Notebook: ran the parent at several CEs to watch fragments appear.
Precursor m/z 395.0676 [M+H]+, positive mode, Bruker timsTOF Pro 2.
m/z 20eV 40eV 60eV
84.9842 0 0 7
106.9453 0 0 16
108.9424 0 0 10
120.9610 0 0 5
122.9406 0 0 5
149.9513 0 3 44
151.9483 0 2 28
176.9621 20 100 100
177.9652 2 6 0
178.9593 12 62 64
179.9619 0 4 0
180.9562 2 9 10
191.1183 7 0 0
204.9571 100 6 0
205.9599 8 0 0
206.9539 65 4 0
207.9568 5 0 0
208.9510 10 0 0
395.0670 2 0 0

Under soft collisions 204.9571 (C6H3Cl2N2O2+) leads; under hard collisions 176.9621 (C5H3Cl2N2O+) leads.
1. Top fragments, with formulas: 204.9571 C6H3Cl2N2O2+, 176.9621 C5H3Cl2N2O+
2. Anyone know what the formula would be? C17H16Cl2N4O3
3. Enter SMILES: CCOc1ccc(N(CCC#N)C(=O)Cn2ncc(Cl)c(Cl)c2=O)cc1
4. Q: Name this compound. N-(2-cyanoethyl)-2-(4,5-dichloro-6-oxo-1,6-dihydropyridazin-1-yl)-N-(4-ethoxyphenyl)acetamide
